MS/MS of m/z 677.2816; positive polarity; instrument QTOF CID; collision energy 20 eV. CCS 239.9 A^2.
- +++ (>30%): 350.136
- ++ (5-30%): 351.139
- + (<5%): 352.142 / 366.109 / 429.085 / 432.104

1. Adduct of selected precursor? [2M+Na]+
2. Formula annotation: C19H21NO4
3. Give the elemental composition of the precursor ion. C38H42N2NaO8+
